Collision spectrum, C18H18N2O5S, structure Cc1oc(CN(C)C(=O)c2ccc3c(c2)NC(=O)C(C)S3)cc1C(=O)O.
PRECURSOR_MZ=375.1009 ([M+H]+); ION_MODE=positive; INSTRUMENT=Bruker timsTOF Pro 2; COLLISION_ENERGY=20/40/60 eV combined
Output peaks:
M/Z:
79.0188; 93.0342; 121.0290; 122.0065; 139.0397; 178.0327; 192.0482; 206.0276; 237.0698
Relative intensity:
6; 4; 41; 7; 100; 5; 2; 56; 11
label:
C5H3O+; C6H5O+; C7H5O2+; C6H4NS+; C7H7O3+; C9H8NOS+; C10H10NOS+; C10H8NO2S+; C11H13N2O2S+
